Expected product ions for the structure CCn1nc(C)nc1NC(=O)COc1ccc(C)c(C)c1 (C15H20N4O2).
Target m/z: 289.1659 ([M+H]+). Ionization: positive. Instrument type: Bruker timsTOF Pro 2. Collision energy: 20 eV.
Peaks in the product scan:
30-100% at m/z 127.098 [C5H11N4+], 139.098 [C6H11N4+], 289.166 [C15H21N4O2+].
5-30% at m/z 111.067 [C4H7N4+], 153.077 [C6H9N4O+], 167.093 [C7H11N4O+], 168.100.
Collision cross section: 171.8
